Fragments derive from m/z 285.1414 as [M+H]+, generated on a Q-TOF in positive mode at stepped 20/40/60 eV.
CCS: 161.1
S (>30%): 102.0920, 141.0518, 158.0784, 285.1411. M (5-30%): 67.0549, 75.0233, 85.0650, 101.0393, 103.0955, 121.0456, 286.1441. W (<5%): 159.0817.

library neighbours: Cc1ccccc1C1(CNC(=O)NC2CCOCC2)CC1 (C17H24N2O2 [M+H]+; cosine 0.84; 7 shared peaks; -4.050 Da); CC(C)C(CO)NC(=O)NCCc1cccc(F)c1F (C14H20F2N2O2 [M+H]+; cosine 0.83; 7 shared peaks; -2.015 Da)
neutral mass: 284.1336
formula: C14H18F2N2O2
precursor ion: C14H19F2N2O2+
fragments: 158.0784 C8H10F2N+; 141.0518 C8H7F2+; 102.0920 C5H12NO+
smiles: O=C(NCCc1cc(F)ccc1F)NCC1CCOC1
